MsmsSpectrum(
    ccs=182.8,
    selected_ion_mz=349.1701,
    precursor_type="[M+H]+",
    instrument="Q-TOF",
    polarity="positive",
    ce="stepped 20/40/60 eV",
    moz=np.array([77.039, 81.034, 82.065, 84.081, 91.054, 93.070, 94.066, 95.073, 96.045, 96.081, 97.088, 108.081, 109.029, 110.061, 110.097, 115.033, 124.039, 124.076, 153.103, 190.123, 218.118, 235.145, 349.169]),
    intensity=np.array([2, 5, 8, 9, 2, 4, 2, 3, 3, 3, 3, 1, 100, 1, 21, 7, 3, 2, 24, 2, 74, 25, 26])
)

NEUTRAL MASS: 348.1620
PRECURSOR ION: C17H25N4O2S+
FRAGMENTS: 235.145 C13H19N2O2+, 218.118 C13H16NO2+, 153.103 C8H13N2O+, 110.097 C7H12N+, 109.029 C6H5O2+
DIAGNOSTIC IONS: 84.081 = tetrahydropyridinium (piperidine type)
FORMULA: C17H24N4O2S
RDBE: 8
GROUPS: amide, primary amine, thioether, piperidine, furan, imidazole
SMILES: C1CCC(C(C)N)CN1C(=O)c1ccc(CSc2nccn2C)o1
